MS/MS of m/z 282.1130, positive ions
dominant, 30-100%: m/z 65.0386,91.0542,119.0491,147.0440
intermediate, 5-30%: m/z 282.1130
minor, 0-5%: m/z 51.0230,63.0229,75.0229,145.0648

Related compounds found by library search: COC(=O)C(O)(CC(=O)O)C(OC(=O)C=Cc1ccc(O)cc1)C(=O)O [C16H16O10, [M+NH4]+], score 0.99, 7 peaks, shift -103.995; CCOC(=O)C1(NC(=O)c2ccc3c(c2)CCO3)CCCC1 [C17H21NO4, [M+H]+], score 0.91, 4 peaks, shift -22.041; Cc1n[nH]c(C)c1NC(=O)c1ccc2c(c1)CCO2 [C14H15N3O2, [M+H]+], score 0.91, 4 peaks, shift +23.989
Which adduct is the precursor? [M+H-H2O]+
Identify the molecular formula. C17H17NO4
Elucidated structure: O=C(C=Cc1ccc(O)cc1)NCC(O)c1ccc(O)cc1
Name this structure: N-trans-p-Coumaroyloctopamine
Reference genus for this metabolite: Solanum
MS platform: Orbitrap ID-X, MSn scans merged into one pseudo-MS2
CE: stepped or merged NCE 15/20/40/60
